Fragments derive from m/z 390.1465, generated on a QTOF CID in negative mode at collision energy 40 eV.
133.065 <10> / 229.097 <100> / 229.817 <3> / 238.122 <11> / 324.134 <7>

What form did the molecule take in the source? [M+HCOO]-. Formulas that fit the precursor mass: C18H20FN3O3 (-1.7 ppm), C11H25F2N5OS2 (+4.2 ppm), C13H24ClN7S (-5.6 ppm), C10H21F2N5O6 (+6.7 ppm), C19H18F3N3 (+8.7 ppm); 59 CHNOPSFCl formulas within 10 ppm. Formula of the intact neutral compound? C18H20FN3O3. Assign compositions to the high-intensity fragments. 324.134 C18H18N3O3-, 229.097 C13H13N2O2-. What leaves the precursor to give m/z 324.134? CH3FO2. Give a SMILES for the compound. Cc1ccc(-c2cnc(CCC(=O)N3CC(F)CC3C(N)=O)o2)cc1.
